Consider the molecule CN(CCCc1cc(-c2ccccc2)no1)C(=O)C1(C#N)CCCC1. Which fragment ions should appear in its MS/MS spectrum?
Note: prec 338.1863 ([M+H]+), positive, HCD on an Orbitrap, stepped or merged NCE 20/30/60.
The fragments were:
# Big peaks (> 30 %)
130.0651 [C9H8N+], 186.0915 [C12H12NO+], 338.1864 [C20H24N3O2+], 158.0965 [C11H12N+]
# Mid-size peaks (5–30 %)
67.0542 [C5H7+], 105.0335 [C7H5O+], 117.0573 [C8H7N+], 95.0491 [C6H7O+]
# Small peaks (≤ 5 %)
94.0651 [C6H8N+], 116.0494 [C8H6N+], 143.0730 [C10H9N+], 167.0731 [C12H9N+], 103.0542, 91.0542, 193.1338 [C11H17N2O+]
